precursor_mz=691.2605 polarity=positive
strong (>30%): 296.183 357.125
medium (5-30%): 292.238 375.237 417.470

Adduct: [2M+Na]+
Formula: C17H22N2O3S
Rdbe: 8
Instrument: Bruker timsTOF Pro 2
Collision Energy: 40 eV
Ccs: 228.5
